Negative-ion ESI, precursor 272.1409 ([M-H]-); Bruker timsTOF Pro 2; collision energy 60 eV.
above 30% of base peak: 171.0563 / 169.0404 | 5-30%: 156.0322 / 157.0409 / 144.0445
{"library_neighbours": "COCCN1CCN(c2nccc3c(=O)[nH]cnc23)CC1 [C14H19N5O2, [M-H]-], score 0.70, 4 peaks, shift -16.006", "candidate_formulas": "C15H19N3O2 (+1.6 ppm), C10H22F3N3S (-1.7 ppm), C10H20ClN7 (+4.8 ppm), C10H19F4N3O (+6.4 ppm); 12 CHNOPSFCl formulas within 10 ppm", "formula": "C15H19N3O2", "fragments": "171.0563 C10H7N2O-, 169.0404 C10H5N2O-, 157.0409 C9H5N2O-, 156.0322 C9H4N2O-, 144.0445 C9H6NO-", "smiles": "CC(C)NC(=O)Cn1cc2c(c(C#N)c1=O)CCCC2", "name": "2-(4-cyano-3-oxo-2,3,5,6,7,8-hexahydroisoquinolin-2-yl)-N-(propan-2-yl)acetamide"}
